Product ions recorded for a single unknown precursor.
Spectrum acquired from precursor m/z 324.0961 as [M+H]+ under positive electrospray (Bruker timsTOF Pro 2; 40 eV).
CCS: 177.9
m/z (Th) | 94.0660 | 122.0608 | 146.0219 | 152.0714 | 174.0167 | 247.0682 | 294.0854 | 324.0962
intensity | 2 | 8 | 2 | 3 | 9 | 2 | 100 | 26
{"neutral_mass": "323.0882", "precursor_ion": "C15H13F3N3O2+", "fragments": "294.0854 C14H11F3N3O+; 174.0167 C7H3F3NO+", "neutral_losses": "CH2O (formaldehyde) to 294.0854", "formula": "C15H12F3N3O2", "rdbe": "10", "groups": "amide, pyridine, trifluoromethyl", "smiles": "O=C(Nc1cnc2c(c1)COCC2)c1ccc(C(F)(F)F)nc1"}
